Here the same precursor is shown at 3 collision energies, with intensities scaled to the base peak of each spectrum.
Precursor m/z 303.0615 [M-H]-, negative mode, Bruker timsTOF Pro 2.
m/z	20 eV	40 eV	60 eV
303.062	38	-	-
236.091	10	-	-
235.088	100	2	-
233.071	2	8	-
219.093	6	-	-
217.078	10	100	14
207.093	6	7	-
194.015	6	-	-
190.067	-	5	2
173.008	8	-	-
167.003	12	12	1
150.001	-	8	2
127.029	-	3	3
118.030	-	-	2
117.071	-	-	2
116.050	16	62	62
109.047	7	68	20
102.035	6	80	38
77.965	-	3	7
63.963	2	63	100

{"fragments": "167.003 C7H5NO2S-; 116.050 C8H6N-; 109.047 C7H6F-; 102.035 C7H4N-; 63.963 O2S-", "formula": "C15H13FN2O2S", "smiles": "N#Cc1cccc(CNS(=O)(=O)Cc2ccccc2F)c1", "name": "N-[(3-cyanophenyl)methyl]-1-(2-fluorophenyl)methanesulfonamide"}
